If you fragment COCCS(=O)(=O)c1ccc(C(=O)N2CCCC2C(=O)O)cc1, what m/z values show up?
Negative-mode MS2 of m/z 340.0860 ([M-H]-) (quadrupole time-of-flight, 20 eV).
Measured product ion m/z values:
S [over 30%]: 199.0432 [C9H11O3S-] 268.1011 [C13H18NO3S-] 340.0858 [C15H18NO6S-]. M [5 to 30%]: 167.0172 [C8H7O2S-] 236.0746 [C12H14NO2S-] 240.0700 [C11H14NO3S-] 262.0540 [C13H12NO3S-] 296.0963 [C14H18NO4S-] 308.0601 [C14H14NO5S-]. W [up to 5%]: 200.1079 208.0429 [C10H10NO2S-] 264.0703 [C13H14NO3S-] 293.0976 294.0802 [C14H16NO4S-] 294.0989.
